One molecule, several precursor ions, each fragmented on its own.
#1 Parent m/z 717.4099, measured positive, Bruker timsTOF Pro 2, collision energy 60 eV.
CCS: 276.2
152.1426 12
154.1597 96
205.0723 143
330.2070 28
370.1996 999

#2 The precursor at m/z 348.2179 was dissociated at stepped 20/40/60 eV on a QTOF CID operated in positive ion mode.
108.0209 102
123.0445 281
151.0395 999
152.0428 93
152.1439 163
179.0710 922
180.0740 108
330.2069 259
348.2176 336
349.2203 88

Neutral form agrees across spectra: 347.2103 from 717.4099 as [2M+Na]+, 347.2106 from 348.2179 as [M+H]+.
FORMULA	C20H29NO4
FRAGMENTS	from the [2M+Na]+ precursor, 370.1996 C20H29NNaO4+; 154.1597 C10H20N+
SMILES	C1(C2CCCN2C(=O)c2ccc(OCC)c(OC)c2)CCCCC1O
